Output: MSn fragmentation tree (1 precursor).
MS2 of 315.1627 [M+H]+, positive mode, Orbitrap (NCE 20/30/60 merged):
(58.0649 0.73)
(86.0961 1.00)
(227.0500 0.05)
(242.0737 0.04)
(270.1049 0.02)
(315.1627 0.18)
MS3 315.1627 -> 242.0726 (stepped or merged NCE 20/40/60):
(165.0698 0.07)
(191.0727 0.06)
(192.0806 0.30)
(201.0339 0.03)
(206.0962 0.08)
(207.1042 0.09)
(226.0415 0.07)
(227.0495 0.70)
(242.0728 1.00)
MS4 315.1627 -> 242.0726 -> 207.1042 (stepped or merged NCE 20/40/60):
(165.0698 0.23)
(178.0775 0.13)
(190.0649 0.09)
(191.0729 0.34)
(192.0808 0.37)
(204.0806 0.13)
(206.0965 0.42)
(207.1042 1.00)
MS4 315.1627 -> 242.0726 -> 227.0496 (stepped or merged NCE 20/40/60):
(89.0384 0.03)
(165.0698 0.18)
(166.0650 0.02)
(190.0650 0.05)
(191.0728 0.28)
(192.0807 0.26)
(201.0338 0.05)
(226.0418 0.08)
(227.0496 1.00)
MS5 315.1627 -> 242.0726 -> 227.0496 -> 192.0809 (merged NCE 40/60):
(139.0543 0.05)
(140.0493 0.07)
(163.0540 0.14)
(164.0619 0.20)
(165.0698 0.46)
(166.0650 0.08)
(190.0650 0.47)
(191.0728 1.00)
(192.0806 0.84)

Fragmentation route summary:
C19H24ClN2+ -(C4H11N)-> C15H13ClN+ -(Cl)-> C15H13N+
C19H24ClN2+ -(C4H11N)-> C15H13ClN+ -(CH3)-> C14H10ClN+ -(Cl)-> C14H10N+
Q: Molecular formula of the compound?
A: C19H23ClN2
Q: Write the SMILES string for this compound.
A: CN(C)CCCN1c2ccccc2CCc2ccc(Cl)cc21
Q: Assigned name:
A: clomipramine
